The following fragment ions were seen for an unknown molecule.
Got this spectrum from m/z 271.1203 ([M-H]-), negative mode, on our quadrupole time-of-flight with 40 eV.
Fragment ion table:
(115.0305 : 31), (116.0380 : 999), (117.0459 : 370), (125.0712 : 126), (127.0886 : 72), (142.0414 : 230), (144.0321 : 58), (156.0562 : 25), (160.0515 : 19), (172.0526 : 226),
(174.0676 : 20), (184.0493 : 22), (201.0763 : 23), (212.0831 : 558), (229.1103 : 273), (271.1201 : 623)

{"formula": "C14H16N4O2", "smiles": "CC(=O)NC1CCN(C(=O)c2ccc3nc[nH]c3c2)C1"}
